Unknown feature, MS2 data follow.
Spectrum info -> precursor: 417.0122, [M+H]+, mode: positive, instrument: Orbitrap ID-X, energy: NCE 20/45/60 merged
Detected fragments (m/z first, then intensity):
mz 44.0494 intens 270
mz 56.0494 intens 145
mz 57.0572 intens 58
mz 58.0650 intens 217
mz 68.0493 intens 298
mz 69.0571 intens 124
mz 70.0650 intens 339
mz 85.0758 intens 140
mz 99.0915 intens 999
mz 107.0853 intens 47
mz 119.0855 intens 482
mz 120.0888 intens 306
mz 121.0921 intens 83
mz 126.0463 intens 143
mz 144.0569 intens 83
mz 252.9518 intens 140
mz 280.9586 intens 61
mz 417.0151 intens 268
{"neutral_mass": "416.0055", "precursor_ion": "C15H18IN2O2S+", "fragments": "252.9518 C10H6I+, 126.0463 C10H6+, 99.0915 C5H11N2+, 70.0650 C4H8N+, 68.0493 C4H6N+, 58.0650 C3H8N+, 56.0494 C3H6N+, 44.0494 C2H6N+", "formula": "C15H17IN2O2S", "rdbe": "8", "class": "Naphthalenes / Naphthalene sulfonic acids and derivatives", "groups": "secondary amine; sulfonamide; benzene ring", "smiles": "c1ccc(S(=O)(=O)N2CCCNCC2)c2cccc(I)c12", "name": "ML-7"}
